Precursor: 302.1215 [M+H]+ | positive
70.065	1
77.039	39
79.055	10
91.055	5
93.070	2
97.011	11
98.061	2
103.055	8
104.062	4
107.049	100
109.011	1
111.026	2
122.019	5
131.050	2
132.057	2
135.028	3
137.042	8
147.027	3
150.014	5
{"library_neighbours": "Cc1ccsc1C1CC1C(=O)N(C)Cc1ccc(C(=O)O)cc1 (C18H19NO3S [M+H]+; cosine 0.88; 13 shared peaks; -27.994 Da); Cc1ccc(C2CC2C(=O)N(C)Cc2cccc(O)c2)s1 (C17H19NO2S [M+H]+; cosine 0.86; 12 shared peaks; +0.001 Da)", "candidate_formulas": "C11H18F3NO5 (+1.7 ppm), C17H19NO2S (+1.9 ppm), C14H18ClF2N3 (-5.0 ppm), C12H19F4NOS (+6.2 ppm); 36 CHNOPSFCl formulas within 10 ppm", "formula": "C17H19NO2S", "precursor_ion": "C17H20NO2S+", "fragments": "107.049 C7H7O+, 103.055 C8H7+, 97.011 C5H5S+, 79.055 C6H7+, 77.039 C6H5+", "smiles": "Cc1ccsc1C1CC1C(=O)N(C)Cc1ccc(O)cc1", "instrument": "Bruker timsTOF Pro 2", "collision_energy": "60 eV"}
